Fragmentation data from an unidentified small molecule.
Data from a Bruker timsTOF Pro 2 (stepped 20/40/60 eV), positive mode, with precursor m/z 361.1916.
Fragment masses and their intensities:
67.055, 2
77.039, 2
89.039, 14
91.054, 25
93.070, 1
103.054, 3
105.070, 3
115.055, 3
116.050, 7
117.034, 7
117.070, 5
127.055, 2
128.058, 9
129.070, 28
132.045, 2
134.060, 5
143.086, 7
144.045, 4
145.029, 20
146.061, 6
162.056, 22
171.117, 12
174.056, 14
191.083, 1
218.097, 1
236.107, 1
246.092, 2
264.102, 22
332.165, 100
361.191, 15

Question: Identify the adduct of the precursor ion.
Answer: [M+H]+
Question: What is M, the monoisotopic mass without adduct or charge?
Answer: 360.1838
Question: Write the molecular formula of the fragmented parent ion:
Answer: C23H25N2O2+
Question: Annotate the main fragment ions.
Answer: 332.165 C22H22NO2+; 129.070 C10H9+; 91.054 C7H7+
Question: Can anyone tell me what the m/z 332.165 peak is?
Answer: C22H22NO2+
Question: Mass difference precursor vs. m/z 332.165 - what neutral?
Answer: CH3N
Question: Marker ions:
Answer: 91.054 = benzyl/tropylium
Question: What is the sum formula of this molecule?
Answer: C23H24N2O2
Question: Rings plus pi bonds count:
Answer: 13
Question: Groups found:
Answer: amide, lactam, benzene ring, pyrrolidine
Question: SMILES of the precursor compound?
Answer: O=C1NCC(C(=O)N2CC(c3ccccc3)C3CCCC32)c2ccccc21
Question: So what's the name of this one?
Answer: 4-{3-phenyl-octahydrocyclopenta[b]pyrrole-1-carbonyl}-1,2,3,4-tetrahydroisoquinolin-1-one
